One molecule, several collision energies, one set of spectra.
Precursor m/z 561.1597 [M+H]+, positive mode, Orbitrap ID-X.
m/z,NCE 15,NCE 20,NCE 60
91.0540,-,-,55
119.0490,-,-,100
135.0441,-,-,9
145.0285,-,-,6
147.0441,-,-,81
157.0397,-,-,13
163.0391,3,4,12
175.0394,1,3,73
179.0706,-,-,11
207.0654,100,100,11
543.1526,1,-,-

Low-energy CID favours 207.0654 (C11H11O4+), whereas high-energy CID favours 119.0490 (C8H7O+).
What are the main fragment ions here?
207.0654 C11H11O4+, 179.0706 C10H11O3+, 175.0394 C10H7O3+, 163.0391 C9H7O3+, 147.0441 C9H7O2+, 119.0490 C8H7O+, 91.0540 C7H7+
Chemical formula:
C27H28O13
What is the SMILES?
COc1cc(C=CC(=O)OC2C(O)CC(O)(C(=O)O)CC2OC(=O)C=Cc2ccc(O)c(O)c2)cc(OC)c1O
Name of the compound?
5-O-caffeoyl-4-O-sinapoylquinic acid
